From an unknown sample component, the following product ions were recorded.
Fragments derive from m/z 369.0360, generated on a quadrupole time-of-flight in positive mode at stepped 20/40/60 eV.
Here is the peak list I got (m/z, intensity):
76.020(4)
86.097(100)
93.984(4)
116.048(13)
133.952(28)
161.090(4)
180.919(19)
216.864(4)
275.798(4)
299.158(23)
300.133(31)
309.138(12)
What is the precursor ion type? [M+H]+. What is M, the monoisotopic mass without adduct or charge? 368.0267. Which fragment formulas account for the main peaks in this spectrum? 180.919 C4H2ClO2S2+, 86.097 C5H12N+. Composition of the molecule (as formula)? C12H17ClN2O5S2. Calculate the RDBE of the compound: 5. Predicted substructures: carboxylic acid; amide; sulfonamide; thiophene; aryl chloride. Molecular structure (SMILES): CCCCC(NC(=O)CNS(=O)(=O)c1ccc(Cl)s1)C(=O)O. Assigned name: (2S)-2-[2-(5-chlorothiophene-2-sulfonamido)acetamido]hexanoic acid.
